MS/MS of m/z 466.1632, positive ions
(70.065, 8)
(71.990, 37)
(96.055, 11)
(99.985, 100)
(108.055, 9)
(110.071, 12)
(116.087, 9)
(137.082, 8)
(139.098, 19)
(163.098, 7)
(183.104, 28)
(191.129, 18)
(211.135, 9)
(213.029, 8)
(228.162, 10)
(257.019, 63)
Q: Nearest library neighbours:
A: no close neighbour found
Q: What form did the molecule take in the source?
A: [M+H]+
Q: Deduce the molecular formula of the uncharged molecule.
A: C20H22F3N7OS
Q: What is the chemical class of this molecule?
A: Thiazoles
Q: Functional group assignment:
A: amide; primary amine; benzene ring; pyrazole; thiazole; aryl fluoride
Q: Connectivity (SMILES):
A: Cn1ncc(NC(=O)c2nc(-c3c(F)cccc3F)sc2N)c1N1CCC(N)C(F)CC1
Q: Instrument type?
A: Orbitrap ID-X
Q: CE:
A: 60% (normalized)
